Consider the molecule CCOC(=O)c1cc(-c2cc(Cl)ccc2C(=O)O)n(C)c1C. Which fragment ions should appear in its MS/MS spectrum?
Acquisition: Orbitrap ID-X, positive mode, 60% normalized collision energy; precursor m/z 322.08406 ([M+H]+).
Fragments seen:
Abundant, over 30%:
167.07296 [C12H9N+],169.08866 [C12H11N+],230.03686 [C13H9ClNO+],232.05248 [C13H11ClNO+],276.04243 [C14H11ClNO3+]
Less abundant, 5 to 30%:
154.06477,168.08076 [C12H10N+],175.03079,195.06773 [C13H9NO+],196.07574 [C13H10NO+],197.08342 [C13H11NO+],202.04182 [C12H9ClN+],204.05737 [C12H11ClN+],216.02116 [C12H7ClNO+],217.02899
